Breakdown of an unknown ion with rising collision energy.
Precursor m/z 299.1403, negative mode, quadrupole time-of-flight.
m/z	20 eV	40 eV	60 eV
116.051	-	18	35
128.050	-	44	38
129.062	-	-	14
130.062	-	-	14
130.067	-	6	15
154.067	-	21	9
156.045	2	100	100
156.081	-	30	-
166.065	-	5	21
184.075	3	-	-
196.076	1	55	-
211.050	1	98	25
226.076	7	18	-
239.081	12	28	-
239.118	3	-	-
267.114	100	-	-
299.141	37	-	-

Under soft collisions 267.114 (C16H15N2O2-) leads; under hard collisions 156.045 (C10H6NO-) leads.
{"adduct": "[M-H]-", "fragments": "267.114 C16H15N2O2-, 239.081 C14H11N2O2-, 196.076 C13H10NO-, 156.045 C10H6NO-, 130.067 C9H8N-, 128.050 C9H6N-, 116.051 C8H6N-", "formula": "C17H20N2O3", "smiles": "COC(=O)C(C)N(C(=O)Cc1c[nH]c2ccccc12)C1CC1", "name": "methyl 2-[N-cyclopropyl-2-(1H-indol-3-yl)acetamido]propanoate"}
